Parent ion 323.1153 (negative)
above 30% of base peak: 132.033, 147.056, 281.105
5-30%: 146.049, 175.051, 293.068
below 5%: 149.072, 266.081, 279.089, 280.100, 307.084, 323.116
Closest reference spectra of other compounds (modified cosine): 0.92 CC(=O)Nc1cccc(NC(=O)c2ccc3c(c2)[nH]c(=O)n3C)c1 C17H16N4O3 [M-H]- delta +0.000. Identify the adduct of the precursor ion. [M-H]-. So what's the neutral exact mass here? 324.1222. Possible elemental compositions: C17H16N4O3 (+1.0 ppm), C17H24O2S2 (+2.5 ppm), C14H20ClF3N2O (+2.9 ppm), C17H21FO3S (+9.4 ppm), C14H26Cl2N2S (+9.9 ppm); 51 CHNOPSFCl formulas within 10 ppm. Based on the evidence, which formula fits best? C17H16N4O3. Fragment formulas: 281.105 C15H13N4O2-, 147.056 C8H7N2O-, 132.033 C7H4N2O-. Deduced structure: CC(=O)Nc1ccc(NC(=O)c2ccc3c(c2)[nH]c(=O)n3C)cc1. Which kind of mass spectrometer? Bruker timsTOF Pro 2. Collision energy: 40 eV. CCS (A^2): 187.4.
